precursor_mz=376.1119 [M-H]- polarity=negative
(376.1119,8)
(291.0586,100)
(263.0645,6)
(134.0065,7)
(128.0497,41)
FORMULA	C21H19N3O2S
FRAGMENTS	291.0586 C17H11N2OS-; 263.0645 C16H11N2S-; 134.0065 C7H4NS-
GROUPS	amide; ketone; benzene ring; pyridine; indole; thiophene
SMILES	c1ccc2cc(C(=O)c3cn(CC(=O)NC(C)C)c4ccccc34)sc2n1
INSTRUMENT	Orbitrap ID-X
COLLISION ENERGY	20% (normalized)
